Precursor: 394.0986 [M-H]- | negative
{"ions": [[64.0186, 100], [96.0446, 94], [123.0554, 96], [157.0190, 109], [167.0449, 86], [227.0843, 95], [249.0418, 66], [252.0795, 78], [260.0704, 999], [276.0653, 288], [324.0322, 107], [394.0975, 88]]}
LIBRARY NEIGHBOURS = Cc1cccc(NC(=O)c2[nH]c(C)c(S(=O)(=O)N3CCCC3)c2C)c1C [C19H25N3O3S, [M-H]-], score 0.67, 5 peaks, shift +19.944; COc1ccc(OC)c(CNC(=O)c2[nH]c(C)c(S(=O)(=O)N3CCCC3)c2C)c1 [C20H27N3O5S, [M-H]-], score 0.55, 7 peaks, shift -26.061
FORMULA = C18H22ClN3O3S
RDBE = 9
CLASS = Carboxylic acid derivatives
SMILES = Cc1[nH]c(C(=O)NCc2ccccc2Cl)c(C)c1S(=O)(=O)N1CCCC1
NAME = N-[(2-CHLOROPHENYL)METHYL]-3,5-DIMETHYL-4-(PYRROLIDINE-1-SULFONYL)-1H-PYRROLE-2-CARBOXAMIDE
INSTRUMENT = Orbitrap ID-X
COLLISION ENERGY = 45% (normalized)
